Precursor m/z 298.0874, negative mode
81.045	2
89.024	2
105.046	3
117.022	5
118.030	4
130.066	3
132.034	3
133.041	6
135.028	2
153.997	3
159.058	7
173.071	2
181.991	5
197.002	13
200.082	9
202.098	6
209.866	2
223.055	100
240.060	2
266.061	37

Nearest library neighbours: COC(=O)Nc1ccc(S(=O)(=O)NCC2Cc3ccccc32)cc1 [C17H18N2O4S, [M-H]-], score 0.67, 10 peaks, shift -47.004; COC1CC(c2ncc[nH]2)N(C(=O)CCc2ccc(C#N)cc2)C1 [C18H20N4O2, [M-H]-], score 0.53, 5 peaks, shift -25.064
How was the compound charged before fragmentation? [M-H]-
Formula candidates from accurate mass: C12H17N3O4S (+2.3 ppm), C10H14FN7OS (-6.0 ppm), C10H20ClFN3O2P (-6.3 ppm); 43 CHNOPSFCl formulas within 10 ppm
From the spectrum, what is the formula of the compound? C12H17N3O4S
Count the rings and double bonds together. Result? 6
Can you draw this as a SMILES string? COC(=O)Nc1ccc(S(=O)(=O)NC2CCNC2)cc1
What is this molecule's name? methyl N-{4-[(pyrrolidin-3-yl)sulfamoyl]phenyl}carbamate
MS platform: Bruker timsTOF Pro 2
Which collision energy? 40 eV
Collision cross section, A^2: 170.0
